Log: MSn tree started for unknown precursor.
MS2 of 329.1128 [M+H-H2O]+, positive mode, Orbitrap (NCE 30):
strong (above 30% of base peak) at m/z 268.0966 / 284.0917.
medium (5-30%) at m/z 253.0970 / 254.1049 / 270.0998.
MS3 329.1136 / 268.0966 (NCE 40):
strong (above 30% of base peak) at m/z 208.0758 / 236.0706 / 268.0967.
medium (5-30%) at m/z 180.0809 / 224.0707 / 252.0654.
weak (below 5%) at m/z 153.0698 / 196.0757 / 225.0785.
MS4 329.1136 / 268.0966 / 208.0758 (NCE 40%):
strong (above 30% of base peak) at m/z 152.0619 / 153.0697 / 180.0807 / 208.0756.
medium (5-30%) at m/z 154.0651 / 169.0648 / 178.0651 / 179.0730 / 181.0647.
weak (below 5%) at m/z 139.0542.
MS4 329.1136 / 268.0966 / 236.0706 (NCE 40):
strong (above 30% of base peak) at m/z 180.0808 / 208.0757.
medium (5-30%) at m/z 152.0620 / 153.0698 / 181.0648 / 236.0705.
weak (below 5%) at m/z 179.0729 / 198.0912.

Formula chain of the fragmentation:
C17H17N2O5+, minus CH3NO2 gives C16H14NO3+, minus C2H4O2 gives C14H10NO+
C17H17N2O5+, minus CH3NO2 gives C16H14NO3+, minus CH4O gives C15H10NO2+
{"formula": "C17H18N2O6", "class": "Organoheterocyclic compounds > Pyridines and derivatives > Hydropyridines", "smiles": "c1([N+](=O)[O-])ccccc1C1C(C(=O)OC)=C(C)NC(C)=C1C(=O)OC", "name": "nifedipine"}
